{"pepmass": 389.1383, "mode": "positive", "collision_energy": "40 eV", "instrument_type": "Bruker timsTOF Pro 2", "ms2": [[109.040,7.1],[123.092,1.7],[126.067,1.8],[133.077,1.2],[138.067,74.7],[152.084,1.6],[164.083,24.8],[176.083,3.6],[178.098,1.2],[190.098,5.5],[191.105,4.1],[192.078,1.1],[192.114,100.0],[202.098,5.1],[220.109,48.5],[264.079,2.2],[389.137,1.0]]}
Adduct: [M+H]+
Formula: C19H21ClN4O3
Smiles: COc1ccnc(N2CCC(C(=O)N3CCOc4c(Cl)cccc43)CC2)n1
